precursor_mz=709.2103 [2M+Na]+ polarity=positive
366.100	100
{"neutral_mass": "343.1103", "formula": "C16H17N5O2S", "instrument": "Bruker timsTOF Pro 2", "collision_energy": "40 eV", "ccs": "253.4"}
